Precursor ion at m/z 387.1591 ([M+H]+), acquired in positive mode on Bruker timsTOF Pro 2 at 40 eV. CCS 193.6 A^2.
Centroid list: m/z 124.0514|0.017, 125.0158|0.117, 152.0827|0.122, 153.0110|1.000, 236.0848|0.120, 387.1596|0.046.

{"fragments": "236.0848 C13H15ClNO+, 153.0110 C8H6ClO+, 152.0827 C7H10N3O+, 125.0158 C7H6Cl+", "formula": "C20H23ClN4O2", "rdbe": "11", "groups": "amide; aniline nitrogen; benzene ring; piperidine; aryl chloride", "smiles": "c1c(Cl)ccc(C)c1C(=O)N1CCCC(n2ncc(N3CCC3)cc2=O)C1", "name": "5-(azetidin-1-yl)-2-[1-(5-chloro-2-methylbenzoyl)piperidin-3-yl]-2,3-dihydropyridazin-3-one"}
